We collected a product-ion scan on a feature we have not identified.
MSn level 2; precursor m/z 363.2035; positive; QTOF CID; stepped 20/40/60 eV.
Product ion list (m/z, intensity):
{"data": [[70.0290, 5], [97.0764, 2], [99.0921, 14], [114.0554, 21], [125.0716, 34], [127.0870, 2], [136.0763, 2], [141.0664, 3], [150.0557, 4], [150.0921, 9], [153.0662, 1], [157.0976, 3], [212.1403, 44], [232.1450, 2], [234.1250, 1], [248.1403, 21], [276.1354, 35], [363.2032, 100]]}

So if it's [M+H]+, the molecule itself is 363.2035 - 1.0073 = 362.1962 Da.
A 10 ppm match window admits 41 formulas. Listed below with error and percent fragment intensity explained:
C11H26N10O2S +0.4 ppm, 99%
C18H26N4O4 +2.3 ppm, 100%
C12H27N8O3P +5.1 ppm, 99%
C11H23FN10O3 +6.5 ppm, 100%
C14H22N10O2 +9.7 ppm, 100%
Spectrum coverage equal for C18H26N4O4 and C14H22N10O2. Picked C18H26N4O4, +2.3 ppm, RDBE 8.
Main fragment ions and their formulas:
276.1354 C14H18N3O3+, loss of morpholine (C4H9NO)
248.1403 C13H18N3O2+, loss of C5H9NO2
212.1403 C10H18N3O2+, loss of C8H9NO2
150.0921 C9H12NO+, loss of C9H15N3O3
125.0716 C6H9N2O+, loss of C12H18N2O3
114.0554 C5H8NO2+, loss of C13H19N3O2
99.0921 C5H11N2+, loss of C13H16N2O4
Bond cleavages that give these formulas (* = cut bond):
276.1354 *C(=O)N1CCN(CC(=O)Nc2cccc(OC)c2)CC1
248.1403 *N1CCN(CC(=O)Nc2cccc(OC)c2)CC1
212.1403 *CN1CCN(C(=O)N2CCOCC2)CC1
114.0554 *C(=O)N1CCOCC1
The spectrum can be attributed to N-(3-methoxyphenyl)-2-[4-(morpholine-4-carbonyl)piperazin-1-yl]acetamide, C18H26N4O4, COc1cccc(NC(=O)CN2CCN(C(=O)N3CCOCC3)CC2)c1.
